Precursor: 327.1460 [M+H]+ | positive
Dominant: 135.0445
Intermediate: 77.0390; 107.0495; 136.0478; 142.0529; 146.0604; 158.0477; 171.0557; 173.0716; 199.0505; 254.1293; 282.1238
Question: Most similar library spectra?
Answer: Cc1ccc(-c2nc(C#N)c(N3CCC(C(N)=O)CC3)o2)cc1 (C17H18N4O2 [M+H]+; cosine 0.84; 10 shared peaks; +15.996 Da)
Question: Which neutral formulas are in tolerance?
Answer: C17H18N4O3 (+2.6 ppm), C11H20F2N4O5 (-4.5 ppm), C13H22F3N2O2P (+5.0 ppm); 45 CHNOPSFCl formulas within 10 ppm
Question: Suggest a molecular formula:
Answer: C17H18N4O3
Question: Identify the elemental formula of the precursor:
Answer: C17H19N4O3+
Question: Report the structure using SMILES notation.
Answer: COc1ccc(-c2nc(C#N)c(N3CCC(C(N)=O)CC3)o2)cc1
Question: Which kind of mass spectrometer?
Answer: Bruker timsTOF Pro 2
Question: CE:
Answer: 40 eV
Question: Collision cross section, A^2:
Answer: 182.2
